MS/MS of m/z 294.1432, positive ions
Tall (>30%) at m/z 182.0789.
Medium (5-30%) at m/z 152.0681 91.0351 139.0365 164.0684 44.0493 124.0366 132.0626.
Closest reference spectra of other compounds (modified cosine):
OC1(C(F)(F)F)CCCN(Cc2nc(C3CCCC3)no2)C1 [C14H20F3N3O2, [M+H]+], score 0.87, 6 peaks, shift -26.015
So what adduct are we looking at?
[M+H]+
Formulas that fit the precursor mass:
C9H19F4N3O3 (-1.1 ppm), C12H18F3N3O2 (+2.8 ppm), C10H15N9O2 (+3.6 ppm), C12H21F2N3OS (-4.8 ppm); 10 CHNOPSFCl formulas within 5 ppm
Molecular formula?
C12H18F3N3O2
Can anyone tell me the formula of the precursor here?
C12H19F3N3O2+
Determine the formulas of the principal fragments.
182.0789 C7H11F3NO+; 164.0684 C7H9F3N+; 152.0681 C6H9F3N+; 139.0365 C5H6F3O+; 91.0351 C4H5F2+
Best-matching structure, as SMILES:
CCCc1nc(CN2CCCC(O)(C(F)(F)F)C2)no1
Instrument:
Orbitrap ID-X
CE:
NCE 60%
